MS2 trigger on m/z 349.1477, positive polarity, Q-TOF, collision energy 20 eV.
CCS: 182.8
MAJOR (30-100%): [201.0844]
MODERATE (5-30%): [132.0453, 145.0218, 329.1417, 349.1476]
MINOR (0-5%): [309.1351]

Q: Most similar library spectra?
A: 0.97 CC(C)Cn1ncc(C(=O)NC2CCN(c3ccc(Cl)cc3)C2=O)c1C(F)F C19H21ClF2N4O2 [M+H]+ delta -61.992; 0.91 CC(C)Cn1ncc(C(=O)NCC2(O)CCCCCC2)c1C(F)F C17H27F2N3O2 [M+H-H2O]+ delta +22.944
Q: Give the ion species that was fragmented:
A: [M+H]+
Q: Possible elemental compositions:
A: C17H18F2N4O2 (+1.8 ppm), C11H20N6O7 (+3.1 ppm), C13H26F2O6S (-4.0 ppm), C12H27ClFN2O4P (+6.7 ppm), C14H28ClF2O3P (-8.2 ppm); 74 CHNOPSFCl formulas within 10 ppm
Q: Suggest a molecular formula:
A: C17H18F2N4O2
Q: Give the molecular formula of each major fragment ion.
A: 329.1417 C17H18FN4O2+; 201.0844 C9H11F2N2O+; 145.0218 C5H3F2N2O+
Q: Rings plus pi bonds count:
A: 10
Q: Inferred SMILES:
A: CC(C)Cn1ncc(C(=O)NCc2nc3ccccc3o2)c1C(F)F
